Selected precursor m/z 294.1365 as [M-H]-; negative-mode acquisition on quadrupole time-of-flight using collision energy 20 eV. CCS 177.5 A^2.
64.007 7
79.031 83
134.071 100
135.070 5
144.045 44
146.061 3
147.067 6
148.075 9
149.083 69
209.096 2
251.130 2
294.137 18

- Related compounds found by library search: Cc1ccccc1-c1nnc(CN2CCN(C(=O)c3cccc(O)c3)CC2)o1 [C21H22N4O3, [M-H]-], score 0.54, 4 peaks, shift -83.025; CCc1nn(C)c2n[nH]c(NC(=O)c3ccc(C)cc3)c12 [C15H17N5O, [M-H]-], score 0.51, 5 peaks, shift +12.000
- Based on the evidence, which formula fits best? C16H17N5O
- Which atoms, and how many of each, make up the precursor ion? C16H16N5O-
- 2D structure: CCc1nn(C)c2[nH]nc(NC(=O)C3Cc4ccccc43)c12
- Compound: N-{4-ethyl-6-methyl-1H,6H-[1,2]diazolo[3,4-c]pyrazol-3-yl}bicyclo[4.2.0]octa-1,3,5-triene-7-carboxamide
